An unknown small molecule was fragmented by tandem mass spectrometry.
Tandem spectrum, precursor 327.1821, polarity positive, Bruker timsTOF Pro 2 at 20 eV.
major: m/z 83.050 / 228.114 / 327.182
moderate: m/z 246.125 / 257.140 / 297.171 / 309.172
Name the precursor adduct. [M+H]+. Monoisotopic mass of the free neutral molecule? 326.1743. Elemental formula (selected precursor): C18H23N4O2+. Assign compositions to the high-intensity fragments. 297.171 C17H21N4O+; 228.114 C13H14N3O+; 83.050 C5H7O+. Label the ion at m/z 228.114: C13H14N3O+. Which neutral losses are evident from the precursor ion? CH2O (formaldehyde) to 297.171. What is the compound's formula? C18H22N4O2. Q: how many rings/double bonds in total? 10. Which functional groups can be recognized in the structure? amide; benzene ring. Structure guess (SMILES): Cc1nc(C(=O)NC2C3COCC32)nn1-c1ccccc1C(C)C.
